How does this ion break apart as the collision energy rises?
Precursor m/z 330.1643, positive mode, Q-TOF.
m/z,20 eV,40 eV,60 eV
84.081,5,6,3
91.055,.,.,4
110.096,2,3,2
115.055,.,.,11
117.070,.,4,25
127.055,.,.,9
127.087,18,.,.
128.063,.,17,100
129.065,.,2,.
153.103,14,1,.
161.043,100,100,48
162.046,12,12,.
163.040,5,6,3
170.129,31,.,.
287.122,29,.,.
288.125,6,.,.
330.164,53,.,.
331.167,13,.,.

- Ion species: [M+H]+
- Formula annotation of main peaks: 287.122 C16H19N2OS+, 170.129 C8H16N3O+, 161.043 C10H9S+, 153.103 C8H13N2O+, 127.087 C6H11N2O+
- State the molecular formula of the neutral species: C18H23N3OS
- Structure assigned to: 3-[1-(1-benzothiophen-2-yl)ethyl]-1-[(1-methyl-1,2,3,6-tetrahydropyridin-4-yl)methyl]urea
- Proposed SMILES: CC(NC(=O)NCC1=CCN(C)CC1)c1cc2ccccc2s1
